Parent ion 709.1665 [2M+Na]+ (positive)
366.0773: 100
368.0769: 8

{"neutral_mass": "343.0878", "formula": "C18H17NO4S", "fragments": "366.0773 C18H17NNaO4S+", "instrument": "Bruker timsTOF Pro 2", "collision_energy": "40 eV", "ccs": "256.7"}
